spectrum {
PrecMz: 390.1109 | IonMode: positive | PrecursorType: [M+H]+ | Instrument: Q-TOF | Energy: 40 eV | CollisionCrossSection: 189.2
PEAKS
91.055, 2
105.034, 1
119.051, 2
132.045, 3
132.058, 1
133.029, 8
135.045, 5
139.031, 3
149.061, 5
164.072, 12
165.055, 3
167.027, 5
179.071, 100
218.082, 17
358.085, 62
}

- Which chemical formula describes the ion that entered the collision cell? C20H21ClNO5+
- Substructure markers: 135.045 = methylenedioxybenzyl or methoxybenzoyl
- What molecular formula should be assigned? C20H20ClNO5
- Sum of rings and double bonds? 11
- Translate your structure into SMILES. COC(=O)c1cc(CNC(=O)C2COc3ccc(Cl)cc3C2)ccc1OC
